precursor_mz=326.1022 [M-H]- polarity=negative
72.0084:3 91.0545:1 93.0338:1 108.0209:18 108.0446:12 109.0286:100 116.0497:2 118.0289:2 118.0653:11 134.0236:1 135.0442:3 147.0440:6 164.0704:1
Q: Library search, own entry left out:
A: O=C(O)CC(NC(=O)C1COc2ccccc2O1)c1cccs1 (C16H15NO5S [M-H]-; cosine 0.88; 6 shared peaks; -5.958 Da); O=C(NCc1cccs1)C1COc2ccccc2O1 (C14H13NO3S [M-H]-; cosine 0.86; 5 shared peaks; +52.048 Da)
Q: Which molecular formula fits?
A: C18H17NO5
Q: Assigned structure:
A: O=C(O)C(Cc1ccccc1)NC(=O)C1COc2ccccc2O1
Q: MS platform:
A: Orbitrap ID-X
Q: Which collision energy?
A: NCE 60%
